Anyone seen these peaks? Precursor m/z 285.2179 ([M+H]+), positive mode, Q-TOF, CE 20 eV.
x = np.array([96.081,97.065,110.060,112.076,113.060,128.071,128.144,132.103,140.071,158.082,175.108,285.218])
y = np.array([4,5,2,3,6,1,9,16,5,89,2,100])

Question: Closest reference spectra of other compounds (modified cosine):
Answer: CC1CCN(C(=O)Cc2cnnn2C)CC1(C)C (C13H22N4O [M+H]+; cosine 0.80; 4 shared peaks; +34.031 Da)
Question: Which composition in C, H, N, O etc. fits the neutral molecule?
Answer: C15H28N2O3
Question: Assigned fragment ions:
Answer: 158.082 C7H12NO3+, 132.103 C6H14NO2+, 128.144 C8H18N+
Question: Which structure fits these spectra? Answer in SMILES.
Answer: CC(C)CC1(CNC(=O)N2CC(CO)C(CO)C2)CC1
Question: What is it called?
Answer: rac-(3R,4R)-3,4-bis(hydroxymethyl)-N-{[1-(2-methylpropyl)cyclopropyl]methyl}pyrrolidine-1-carboxamide
